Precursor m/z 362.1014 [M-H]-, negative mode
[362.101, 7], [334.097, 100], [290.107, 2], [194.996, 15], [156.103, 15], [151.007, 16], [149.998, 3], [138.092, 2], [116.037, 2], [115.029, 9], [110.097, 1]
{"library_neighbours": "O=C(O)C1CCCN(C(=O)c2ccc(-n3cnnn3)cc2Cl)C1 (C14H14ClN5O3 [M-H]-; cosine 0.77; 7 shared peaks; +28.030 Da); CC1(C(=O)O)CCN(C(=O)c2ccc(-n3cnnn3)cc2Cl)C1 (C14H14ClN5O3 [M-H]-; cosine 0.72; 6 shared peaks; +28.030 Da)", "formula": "C16H18ClN5O3", "smiles": "O=C(O)CCC1CCCCN1C(=O)c1ccc(-n2cnnn2)cc1Cl", "name": "3-{1-[2-chloro-4-(1H-1,2,3,4-tetrazol-1-yl)benzoyl]piperidin-2-yl}propanoic acid", "instrument": "Bruker timsTOF Pro 2", "collision_energy": "20/40/60 eV combined", "ccs": "186.8"}
